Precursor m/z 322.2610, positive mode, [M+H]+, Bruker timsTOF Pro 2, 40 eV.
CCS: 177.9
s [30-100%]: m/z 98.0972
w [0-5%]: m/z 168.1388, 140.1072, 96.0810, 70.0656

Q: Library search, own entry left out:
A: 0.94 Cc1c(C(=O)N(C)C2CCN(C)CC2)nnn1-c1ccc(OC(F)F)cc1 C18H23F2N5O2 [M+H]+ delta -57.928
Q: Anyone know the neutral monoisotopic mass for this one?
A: 321.2529
Q: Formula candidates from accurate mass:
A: C14H32FN5O2 (-0.9 ppm), C17H31N5O (+2.7 ppm), C14H35N5OS (-7.8 ppm); 6 CHNOPSFCl formulas within 10 ppm
Q: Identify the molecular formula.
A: C17H31N5O
Q: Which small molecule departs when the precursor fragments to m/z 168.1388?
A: C7H14N4
Q: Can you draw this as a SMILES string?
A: CC(C)(C)n1cc(CNC2CCN(CC3CCOC3)CC2)nn1
Q: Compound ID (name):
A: N-[(1-tert-butyl-1H-1,2,3-triazol-4-yl)methyl]-1-[(oxolan-3-yl)methyl]piperidin-4-amine
